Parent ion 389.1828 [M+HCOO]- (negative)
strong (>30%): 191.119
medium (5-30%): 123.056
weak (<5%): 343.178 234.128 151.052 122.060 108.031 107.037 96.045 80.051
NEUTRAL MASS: 344.1848
FORMULA: C18H24N4O3
PRECURSOR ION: C19H25N4O5-
FRAGMENTS: 191.119 C11H15N2O-, 151.052 C7H7N2O2-, 123.056 C6H7N2O-
SMILES: COc1cccc(N2CCN(C(=O)NCc3c(C)noc3C)CC2)c1
INSTRUMENT: Bruker timsTOF Pro 2
COLLISION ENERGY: 40 eV
CCS: 198.6
